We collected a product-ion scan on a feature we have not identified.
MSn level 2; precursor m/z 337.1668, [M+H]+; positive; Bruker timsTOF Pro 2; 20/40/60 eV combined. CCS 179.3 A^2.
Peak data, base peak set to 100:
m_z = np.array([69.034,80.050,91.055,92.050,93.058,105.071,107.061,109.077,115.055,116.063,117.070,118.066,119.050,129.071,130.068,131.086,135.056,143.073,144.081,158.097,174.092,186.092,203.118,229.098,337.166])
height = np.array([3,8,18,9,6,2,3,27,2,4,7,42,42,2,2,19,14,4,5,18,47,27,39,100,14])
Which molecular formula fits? C19H20N4O2
Compound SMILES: c1cc(C)ccc1-c1nc(CCNC(=O)NCc2ccncc2)co1
